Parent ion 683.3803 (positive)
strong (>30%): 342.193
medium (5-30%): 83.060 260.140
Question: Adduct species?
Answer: [2M+H]+
Question: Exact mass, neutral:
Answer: 341.1852
Question: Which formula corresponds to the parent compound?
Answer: C18H23N5O2
Question: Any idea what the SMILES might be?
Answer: [nH]1c(C)c(CCC(=O)NCCCn2ccnc2C)c(C)c(C#N)c1=O
Question: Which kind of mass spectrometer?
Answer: Bruker timsTOF Pro 2
Question: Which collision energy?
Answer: stepped 20/40/60 eV
Question: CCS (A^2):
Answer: 246.1
